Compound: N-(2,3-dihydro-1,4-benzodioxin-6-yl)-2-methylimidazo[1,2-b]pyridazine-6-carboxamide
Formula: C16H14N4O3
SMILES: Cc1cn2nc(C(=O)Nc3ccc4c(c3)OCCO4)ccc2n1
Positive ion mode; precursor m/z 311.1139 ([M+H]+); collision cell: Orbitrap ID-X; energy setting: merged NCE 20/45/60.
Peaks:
ABUNDANT [>30%]: 311.1136	150.0548	134.0711
LESS ABUNDANT [5-30%]: 104.0492	56.0493
LOW ABUNDANCE [<5%]: 94.0648	122.0598	106.0285
